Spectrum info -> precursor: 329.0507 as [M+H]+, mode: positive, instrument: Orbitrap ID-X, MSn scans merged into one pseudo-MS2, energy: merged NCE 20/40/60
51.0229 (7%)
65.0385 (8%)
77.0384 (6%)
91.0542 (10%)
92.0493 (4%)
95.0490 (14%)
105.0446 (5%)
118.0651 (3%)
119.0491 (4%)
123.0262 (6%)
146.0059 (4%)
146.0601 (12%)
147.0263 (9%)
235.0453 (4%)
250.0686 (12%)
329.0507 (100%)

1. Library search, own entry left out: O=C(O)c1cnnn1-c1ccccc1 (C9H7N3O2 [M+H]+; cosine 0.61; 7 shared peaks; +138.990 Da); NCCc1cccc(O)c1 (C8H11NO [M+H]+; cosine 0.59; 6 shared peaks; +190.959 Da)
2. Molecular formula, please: C17H13ClN2OS
3. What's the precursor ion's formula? C17H14ClN2OS+
4. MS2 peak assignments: 123.0262 C7H7S+; 91.0542 C7H7+; 77.0384 C6H5+
5. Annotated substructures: benzene ring, aryl chloride
6. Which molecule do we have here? 4-chloro-5-[(4-methylphenyl)sulfanyl]-2-phenyl-3(2H)-pyridazinone
7. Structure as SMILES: Cc1ccc(Sc2cnn(-c3ccccc3)c(=O)c2Cl)cc1
